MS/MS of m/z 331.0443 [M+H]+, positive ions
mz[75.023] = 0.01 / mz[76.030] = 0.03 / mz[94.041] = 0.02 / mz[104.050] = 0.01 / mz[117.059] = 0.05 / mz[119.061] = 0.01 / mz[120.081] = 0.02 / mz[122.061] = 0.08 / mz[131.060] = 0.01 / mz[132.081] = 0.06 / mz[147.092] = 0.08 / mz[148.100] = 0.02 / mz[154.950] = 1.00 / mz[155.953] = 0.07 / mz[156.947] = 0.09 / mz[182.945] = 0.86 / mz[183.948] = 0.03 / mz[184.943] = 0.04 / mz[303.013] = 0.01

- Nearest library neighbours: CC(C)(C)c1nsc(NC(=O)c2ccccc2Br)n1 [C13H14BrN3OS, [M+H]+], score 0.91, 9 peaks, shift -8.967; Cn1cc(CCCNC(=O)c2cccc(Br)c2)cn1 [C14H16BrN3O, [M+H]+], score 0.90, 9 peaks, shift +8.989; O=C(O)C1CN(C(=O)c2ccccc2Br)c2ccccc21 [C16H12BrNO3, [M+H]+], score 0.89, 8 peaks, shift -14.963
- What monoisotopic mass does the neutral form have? 330.0368
- Which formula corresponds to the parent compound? C16H15BrN2O
- Precursor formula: C16H16BrN2O+
- Fragment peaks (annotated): 182.945 C7H4BrO+; 154.950 C6H4Br+; 147.092 C9H11N2+; 132.081 C9H10N+; 122.061 C7H8NO+
- The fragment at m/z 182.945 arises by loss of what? C9H12N2
- Detected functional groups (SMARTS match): amide, aniline nitrogen, benzene ring, aryl bromide
- Propose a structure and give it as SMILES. c12cc(NC(=O)c3ccccc3Br)ccc1NCCC2
- MS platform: Bruker timsTOF Pro 2
- Energy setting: 60 eV
- CCS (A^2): 168.1
